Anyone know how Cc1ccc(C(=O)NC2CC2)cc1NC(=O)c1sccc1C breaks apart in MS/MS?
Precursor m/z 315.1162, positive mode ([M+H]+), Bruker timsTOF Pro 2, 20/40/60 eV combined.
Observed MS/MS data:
30-100%: 125.006 [C6H5OS+] 258.059 [C14H12NO2S+]
5-30%: 260.057 97.011 [C5H5S+] 215.041 [C12H9NOS+] 197.084 127.002
0-5%: 160.040 [C9H6NO2+] 104.049 [C7H6N+] 230.064 [C13H12NOS+]
